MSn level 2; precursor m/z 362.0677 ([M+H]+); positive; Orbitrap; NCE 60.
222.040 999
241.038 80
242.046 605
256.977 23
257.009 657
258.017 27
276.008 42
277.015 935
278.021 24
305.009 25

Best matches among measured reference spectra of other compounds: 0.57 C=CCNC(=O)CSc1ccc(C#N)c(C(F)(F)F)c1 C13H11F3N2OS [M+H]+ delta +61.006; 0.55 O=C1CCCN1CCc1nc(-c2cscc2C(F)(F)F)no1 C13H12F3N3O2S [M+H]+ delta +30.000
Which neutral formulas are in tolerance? C15H12ClF4N3O (-0.2 ppm), C13H9ClFN9O (+0.4 ppm), C12H16ClN5O4S (-2.0 ppm), C20H12ClN3O2 (-3.8 ppm); 61 CHNOPSFCl formulas within 5 ppm
Elemental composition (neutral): C15H12ClF4N3O
Top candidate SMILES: Cn1cc(C(F)(F)F)nc1-c1cc(C(=O)NC2CC2)c(Cl)cc1F
